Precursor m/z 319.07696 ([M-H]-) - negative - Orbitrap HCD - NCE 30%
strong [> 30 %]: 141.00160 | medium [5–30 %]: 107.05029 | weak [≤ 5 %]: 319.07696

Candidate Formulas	C15H16N2O4S (+3.6 ppm), C13H13FN6OS (-4.1 ppm), C10H14ClF5N4 (+4.8 ppm); 40 CHNOPSFCl formulas within 5 ppm
Formula	C15H16N2O4S
Precursor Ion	C15H15N2O4S-
Fragments	141.00160 C6H5O2S-; 107.05029 C7H7O-
Smiles	Cc1ccccc1OCC(=O)NNS(=O)(=O)c1ccccc1
Name	2-(2-methylphenoxy)-N'-(phenylsulfonyl)acetohydrazide
